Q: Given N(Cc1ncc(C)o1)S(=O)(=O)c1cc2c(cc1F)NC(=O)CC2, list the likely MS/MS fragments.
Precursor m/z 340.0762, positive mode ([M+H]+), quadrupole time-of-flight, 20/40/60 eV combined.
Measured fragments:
ms2 <- data.frame(Mz = c(96.0448, 152.0505, 340.0768, 180.0464, 164.0508, 136.0560, 228.0137, 124.0561),
  h = c(100, 21, 20, 16, 14, 6, 6, 5))
